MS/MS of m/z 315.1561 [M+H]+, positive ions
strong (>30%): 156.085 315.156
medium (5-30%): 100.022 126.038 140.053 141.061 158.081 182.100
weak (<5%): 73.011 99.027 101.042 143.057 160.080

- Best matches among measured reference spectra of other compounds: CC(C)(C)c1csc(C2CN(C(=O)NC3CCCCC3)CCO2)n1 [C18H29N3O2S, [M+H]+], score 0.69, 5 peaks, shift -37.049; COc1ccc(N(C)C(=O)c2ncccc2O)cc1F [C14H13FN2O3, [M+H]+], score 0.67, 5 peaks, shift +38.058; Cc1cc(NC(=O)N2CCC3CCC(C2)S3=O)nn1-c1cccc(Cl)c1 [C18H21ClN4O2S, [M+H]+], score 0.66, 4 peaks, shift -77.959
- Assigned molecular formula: C15H26N2OS2
- Formula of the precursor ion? C15H27N2OS2+
- Known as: 3-({[1-(2-tert-butyl-4-methyl-1,3-thiazol-5-yl)ethyl]amino}methyl)thiolan-3-ol
- Top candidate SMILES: Cc1nc(C(C)(C)C)sc1C(C)NCC1(O)CCSC1
- Instrument: Bruker timsTOF Pro 2
- CE: 20/40/60 eV combined
- CCS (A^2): 179.5
